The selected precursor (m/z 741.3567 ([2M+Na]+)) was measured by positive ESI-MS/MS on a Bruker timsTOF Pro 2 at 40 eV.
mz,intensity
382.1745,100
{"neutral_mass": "359.1845", "formula": "C19H25N3O4", "fragments": "382.1745 C19H25N3NaO4+", "rdbe": "9"}
